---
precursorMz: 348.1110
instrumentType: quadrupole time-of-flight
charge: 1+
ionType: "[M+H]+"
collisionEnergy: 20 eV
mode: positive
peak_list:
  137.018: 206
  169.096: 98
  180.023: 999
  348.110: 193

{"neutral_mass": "347.1028", "candidate_formulas": "C8H20ClFN7O3P (-0.2 ppm), C13H16F3N5OS (+2.8 ppm), C14H18FNO8 (+6.0 ppm), C13H14ClN9O (+7.9 ppm); 80 CHNOPSFCl formulas within 10 ppm", "formula": "C13H16F3N5OS", "fragments": "180.023 C7H6N3OS+, 169.096 C6H12F3N2+", "smiles": "C(F)(F)(F)CN1CCN(C(=O)NCc2cn3ccsc3n2)CC1"}
